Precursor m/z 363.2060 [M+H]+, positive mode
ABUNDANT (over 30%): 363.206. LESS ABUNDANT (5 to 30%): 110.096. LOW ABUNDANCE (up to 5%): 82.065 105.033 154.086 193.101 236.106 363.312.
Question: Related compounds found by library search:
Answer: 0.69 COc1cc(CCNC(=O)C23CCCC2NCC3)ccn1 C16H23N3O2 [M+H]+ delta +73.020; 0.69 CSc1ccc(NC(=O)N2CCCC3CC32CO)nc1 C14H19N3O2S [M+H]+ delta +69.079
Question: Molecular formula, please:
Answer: C23H26N2O2
Question: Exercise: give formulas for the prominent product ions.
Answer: 236.106 C16H14NO+; 110.096 C7H12N+
Question: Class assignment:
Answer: 1-phenyltetrahydroisoquinolines
Question: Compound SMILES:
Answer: O=C(OC1CN2CCC1CC2)N1CCc2ccccc2C1c1ccccc1
Question: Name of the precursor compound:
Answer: Solifenacin
Question: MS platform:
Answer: Orbitrap ID-X
Question: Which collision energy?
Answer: NCE 20%
